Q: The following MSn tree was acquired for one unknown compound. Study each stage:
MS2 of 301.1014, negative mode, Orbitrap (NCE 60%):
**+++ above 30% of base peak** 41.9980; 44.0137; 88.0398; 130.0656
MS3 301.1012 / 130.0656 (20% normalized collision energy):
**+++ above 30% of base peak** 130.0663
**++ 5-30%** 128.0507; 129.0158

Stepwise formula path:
C16H17N2O2S-, minus C7H9NO2S gives C9H8N-
adduct	[M-H]-
formula	C16H18N2O2S
smiles	Cc1ccc(CNC(=O)NC2c3ccccc3CC2O)s1
name	1-[(1R,2S)-2-hydroxy-2,3-dihydro-1H-inden-1-yl]-3-[(5-methylthiophen-2-yl)methyl]urea
